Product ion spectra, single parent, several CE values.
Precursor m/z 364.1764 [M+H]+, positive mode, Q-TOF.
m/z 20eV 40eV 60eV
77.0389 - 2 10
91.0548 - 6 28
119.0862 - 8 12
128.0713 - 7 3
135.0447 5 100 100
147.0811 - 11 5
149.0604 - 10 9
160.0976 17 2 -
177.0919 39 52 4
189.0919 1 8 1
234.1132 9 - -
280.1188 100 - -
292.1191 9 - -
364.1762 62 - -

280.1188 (C14H18NO5+) is most intense at low collision energy but is overtaken by 135.0447 (C8H7O2+) at high collision energy.
{"formula": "C19H25NO6", "smiles": "C1CC(N(CC(=O)O)C(=O)COc2cccc3c2OC(C)(C)C3)CCO1"}
